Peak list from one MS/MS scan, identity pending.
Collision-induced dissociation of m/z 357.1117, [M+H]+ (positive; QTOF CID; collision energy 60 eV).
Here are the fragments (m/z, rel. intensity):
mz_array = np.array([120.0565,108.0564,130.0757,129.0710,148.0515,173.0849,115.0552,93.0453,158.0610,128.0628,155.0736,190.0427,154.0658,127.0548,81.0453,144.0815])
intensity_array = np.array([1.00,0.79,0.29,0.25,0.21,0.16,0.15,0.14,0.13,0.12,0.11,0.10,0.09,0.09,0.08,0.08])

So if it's [M+H]+, the molecule itself is 357.1117 - 1.0073 = 356.1044 Da.
Accurate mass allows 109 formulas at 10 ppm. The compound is C18H17ClN4O2 (+1.2 ppm, 12 rings plus double bonds).
The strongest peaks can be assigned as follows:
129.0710 C10H9+, loss of C8H9ClN4O2
120.0565 C6H6N3+, loss of C12H12ClNO2
115.0552 C9H7+, loss of C9H11ClN4O2
108.0564 C5H6N3+, loss of C13H12ClNO2
93.0453 C5H5N2+, loss of C13H13ClN2O2
Which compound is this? 6-chloro-8-methyl-2-[3-(1-methyl-1H-pyrazol-4-yl)-1,2-oxazole-5-carbonyl]-1,2,3,4-tetrahydroisoquinoline, C18H17ClN4O2, SMILES Cc1cc(Cl)cc2c1CN(C(=O)c1cc(-c3cnn(C)c3)no1)CC2.
